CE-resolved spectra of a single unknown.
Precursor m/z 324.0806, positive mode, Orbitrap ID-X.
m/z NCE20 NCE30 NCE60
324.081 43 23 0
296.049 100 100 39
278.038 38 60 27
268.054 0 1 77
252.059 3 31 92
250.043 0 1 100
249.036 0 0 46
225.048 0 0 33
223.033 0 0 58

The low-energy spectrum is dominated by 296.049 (C15H10N3O2S+), the high-energy spectrum by 250.043 (C14H8N3S+).
Which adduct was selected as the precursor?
[M+H]+
Major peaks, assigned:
296.049 C15H10N3O2S+; 278.038 C15H8N3OS+; 268.054 C14H10N3OS+; 252.059 C14H10N3S+; 250.043 C14H8N3S+; 225.048 C13H9N2S+; 223.033 C13H7N2S+
Determine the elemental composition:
C17H13N3O2S
Compound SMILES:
O(CC)C(=O)c1sc2nccc3c2c1N=CN3c1ccccc1
